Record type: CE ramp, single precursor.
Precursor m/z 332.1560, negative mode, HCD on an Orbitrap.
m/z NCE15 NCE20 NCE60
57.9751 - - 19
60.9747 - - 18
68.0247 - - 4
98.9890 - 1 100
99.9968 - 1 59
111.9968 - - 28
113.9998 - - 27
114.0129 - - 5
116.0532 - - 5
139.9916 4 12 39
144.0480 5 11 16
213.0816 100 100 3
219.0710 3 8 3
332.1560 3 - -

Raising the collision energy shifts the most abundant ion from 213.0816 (C8H13N4OS-) to 98.9890 (C2HN3S-).
ADDUCT: [M-H]-
FRAGMENTS: 213.0816 C8H13N4OS-; 144.0480 C6H10NOS-; 139.9916 C4H2N3OS-; 113.9998 C2H2N4S-; 111.9968 C3H2N3S-; 99.9968 C2H2N3S-; 98.9890 C2HN3S-; 57.9751 CNS-
FORMULA: C16H23N5OS
SMILES: Cc1ccc(CNn2cnnc2SCC(=O)NC(C)(C)C)cc1
